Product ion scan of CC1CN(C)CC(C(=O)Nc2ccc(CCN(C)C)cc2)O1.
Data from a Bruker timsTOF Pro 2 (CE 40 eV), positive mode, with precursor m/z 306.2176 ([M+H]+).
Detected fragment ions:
SHORT [below 5%]: 70.0665 / 84.0818 / 103.0549 / 105.0710 / 261.1605
TALL [above 30% of base peak]: 86.0975 / 114.0923 / 120.0817
CCS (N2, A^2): 186.1
